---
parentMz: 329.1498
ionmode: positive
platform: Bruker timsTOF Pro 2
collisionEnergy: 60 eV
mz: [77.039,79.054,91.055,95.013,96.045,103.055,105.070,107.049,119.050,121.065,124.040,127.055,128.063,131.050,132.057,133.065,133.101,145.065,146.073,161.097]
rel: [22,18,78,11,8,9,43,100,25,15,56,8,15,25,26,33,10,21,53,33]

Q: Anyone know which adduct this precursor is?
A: [M+H]+
Q: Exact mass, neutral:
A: 328.1423
Q: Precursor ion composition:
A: C18H21N2O4+
Q: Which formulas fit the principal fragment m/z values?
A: 161.097 C11H13O+; 146.073 C10H10O+; 133.065 C9H9O+; 132.057 C9H8O+; 124.040 C6H6NO2+; 107.049 C7H7O+; 105.070 C8H9+; 91.055 C7H7+
Q: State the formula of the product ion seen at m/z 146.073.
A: C10H10O+
Q: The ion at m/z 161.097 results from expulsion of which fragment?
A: C7H8N2O3
Q: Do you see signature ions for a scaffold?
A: 91.055 = benzyl/tropylium; 77.039 = phenyl
Q: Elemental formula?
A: C18H20N2O4
Q: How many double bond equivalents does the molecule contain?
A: 10
Q: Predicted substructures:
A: amide; benzene ring; furan
Q: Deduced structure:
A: CC1(C)CC(NC(=O)c2ccoc2CC(N)=O)c2ccccc2O1
